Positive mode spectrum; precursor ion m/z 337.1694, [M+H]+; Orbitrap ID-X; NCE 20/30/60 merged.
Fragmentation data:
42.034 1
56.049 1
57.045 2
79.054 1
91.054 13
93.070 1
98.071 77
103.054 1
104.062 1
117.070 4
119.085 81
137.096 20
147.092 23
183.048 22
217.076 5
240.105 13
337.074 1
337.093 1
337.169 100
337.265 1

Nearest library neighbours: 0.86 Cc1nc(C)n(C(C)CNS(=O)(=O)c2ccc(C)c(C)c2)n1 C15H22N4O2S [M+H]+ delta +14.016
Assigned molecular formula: C16H24N4O2S
Which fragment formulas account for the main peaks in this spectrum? 183.048 C9H11O2S+, 119.085 C9H11+, 98.071 C4H8N3+
Structure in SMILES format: Cc1cc(C)c(S(=O)(=O)NCC(C)n2nc(C)nc2C)c(C)c1
